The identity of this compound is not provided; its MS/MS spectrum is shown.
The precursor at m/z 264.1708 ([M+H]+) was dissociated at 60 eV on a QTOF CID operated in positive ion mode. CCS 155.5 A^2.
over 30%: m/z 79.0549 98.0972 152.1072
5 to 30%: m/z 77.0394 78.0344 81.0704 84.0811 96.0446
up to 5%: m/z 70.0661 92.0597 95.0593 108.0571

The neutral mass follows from [M+H]+ as 264.1708 - 1.0073 = 263.1635 Da.
Candidate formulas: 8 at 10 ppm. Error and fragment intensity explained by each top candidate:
C14H21N3O2 +0.6 ppm, 100%
C7H21N9S -2.0 ppm, 89%
C7H18FN9O +6.4 ppm, 94%
Top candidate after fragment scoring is C14H21N3O2 at +0.6 ppm with RDBE 6.
Observed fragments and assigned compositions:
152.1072 C9H14NO+, loss of C5H8N2O
98.0972 C6H12N+, loss of C8H10N2O2
96.0446 C5H6NO+, loss of C9H16N2O
84.0811 C5H10N+, loss of C9H12N2O2; tetrahydropyridinium (piperidine type)
81.0704 C6H9+, loss of C8H13N3O2
79.0549 C6H7+, loss of C8H15N3O2
78.0344 C5H4N+, loss of C9H18N2O2
Formula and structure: C14H21N3O2; c1cccc(=O)n1CCC(=O)N1CCCCC1CN
